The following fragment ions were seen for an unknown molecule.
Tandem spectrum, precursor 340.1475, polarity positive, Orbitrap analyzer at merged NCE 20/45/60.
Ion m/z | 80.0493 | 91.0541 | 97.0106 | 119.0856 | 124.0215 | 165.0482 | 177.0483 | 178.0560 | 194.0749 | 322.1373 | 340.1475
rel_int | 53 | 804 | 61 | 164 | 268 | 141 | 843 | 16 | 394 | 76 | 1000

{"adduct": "[M+H]+", "formula": "C19H21N3OS", "smiles": "CCC(C(=O)NCCc1ncc(-c2cccs2)[nH]1)c1ccccc1"}
